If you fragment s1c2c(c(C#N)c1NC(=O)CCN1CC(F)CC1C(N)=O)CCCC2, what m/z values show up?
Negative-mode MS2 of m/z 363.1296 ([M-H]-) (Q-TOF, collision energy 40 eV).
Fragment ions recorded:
**dominant (> 30 %)** 150.039 [C8H8NS-]
**intermediate (5–30 %)** 177.049 [C9H9N2S-]
**minor (≤ 5 %)** 231.060 [C12H11N2OS-]
